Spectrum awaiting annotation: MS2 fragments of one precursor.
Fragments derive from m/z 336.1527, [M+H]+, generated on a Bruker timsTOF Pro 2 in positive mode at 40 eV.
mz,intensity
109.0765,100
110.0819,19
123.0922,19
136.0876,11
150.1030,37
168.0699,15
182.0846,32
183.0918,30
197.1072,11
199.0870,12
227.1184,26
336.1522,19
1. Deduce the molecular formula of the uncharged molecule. C17H19F2N3O2
2. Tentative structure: Cc1cnc(C)c(N2CCOC(c3cccc(OC(F)F)c3)C2)n1
